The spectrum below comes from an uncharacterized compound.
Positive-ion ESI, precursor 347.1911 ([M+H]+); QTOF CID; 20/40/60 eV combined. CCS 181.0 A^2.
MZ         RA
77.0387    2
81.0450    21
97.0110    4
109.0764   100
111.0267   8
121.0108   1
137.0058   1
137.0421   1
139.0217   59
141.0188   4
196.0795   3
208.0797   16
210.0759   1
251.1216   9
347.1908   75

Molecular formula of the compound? C18H26N4OS. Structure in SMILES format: CCc1ccsc1C(=O)N1CCCN(Cc2nccn2CC)CC1.
